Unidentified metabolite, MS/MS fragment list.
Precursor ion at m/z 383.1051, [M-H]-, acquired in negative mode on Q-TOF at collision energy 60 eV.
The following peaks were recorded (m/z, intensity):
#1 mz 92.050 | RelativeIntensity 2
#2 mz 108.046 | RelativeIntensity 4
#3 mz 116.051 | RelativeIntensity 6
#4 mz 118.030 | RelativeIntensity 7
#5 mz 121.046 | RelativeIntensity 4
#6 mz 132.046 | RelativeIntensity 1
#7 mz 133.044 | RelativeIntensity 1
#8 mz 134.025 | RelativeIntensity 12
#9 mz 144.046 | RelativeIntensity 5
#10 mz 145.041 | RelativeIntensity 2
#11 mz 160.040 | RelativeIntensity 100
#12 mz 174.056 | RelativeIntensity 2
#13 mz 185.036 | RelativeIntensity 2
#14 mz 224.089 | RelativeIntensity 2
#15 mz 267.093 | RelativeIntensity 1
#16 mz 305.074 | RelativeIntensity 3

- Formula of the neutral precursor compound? C20H17FN2O5
- Proposed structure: CC1Oc2c(cccc2C(=O)N2CCc3c(F)ccc(C(=O)O)c3C2)NC1=O
